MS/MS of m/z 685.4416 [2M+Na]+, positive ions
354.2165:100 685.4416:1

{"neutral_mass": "331.2260", "formula": "C19H29N3O2", "precursor_ion": "C38H58N6NaO4+", "instrument": "Bruker timsTOF Pro 2", "collision_energy": "20 eV", "ccs": "275.5"}
